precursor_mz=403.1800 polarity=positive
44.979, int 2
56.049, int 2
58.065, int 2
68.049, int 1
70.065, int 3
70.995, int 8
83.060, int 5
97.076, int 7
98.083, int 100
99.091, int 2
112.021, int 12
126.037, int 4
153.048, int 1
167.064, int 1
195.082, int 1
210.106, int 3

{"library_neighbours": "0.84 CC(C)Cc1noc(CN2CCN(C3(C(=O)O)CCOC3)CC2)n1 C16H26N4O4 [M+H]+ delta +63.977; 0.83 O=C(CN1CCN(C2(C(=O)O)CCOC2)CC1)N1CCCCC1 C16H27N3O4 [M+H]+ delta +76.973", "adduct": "[M+H]+", "formula": "C20H26N4O3S", "fragments": "112.021 C5H6NS+; 98.083 C5H10N2+; 97.076 C5H9N2+", "smiles": "CCOC(=O)c1ccccc1NC(=O)CN1CCN(Cc2csc(C)n2)CC1", "instrument": "Orbitrap ID-X", "collision_energy": "NCE 60%"}
